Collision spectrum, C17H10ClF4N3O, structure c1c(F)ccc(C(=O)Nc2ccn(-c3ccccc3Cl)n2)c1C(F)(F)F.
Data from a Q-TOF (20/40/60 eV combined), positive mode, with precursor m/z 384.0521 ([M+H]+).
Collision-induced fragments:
Large, over 30% | 384.0528 [C17H11ClF4N3O+], 366.0421 [C17H9ClF4N3+], 191.0118 [C8H3F4O+], 344.0402 [C17H9ClF2N3O+], 142.0528
Medium, 5 to 30% | 163.0169 [C7H3F4+], 170.0217 [C8H3F3N+], 364.0466 [C17H10ClF3N3O+], 115.0419, 177.0217 [C9H6ClN2+], 114.0340
Small, up to 5% | 150.0110, 148.0208, 141.0450 [C9H5N2+], 110.9999 [C6H4Cl+], 149.0162
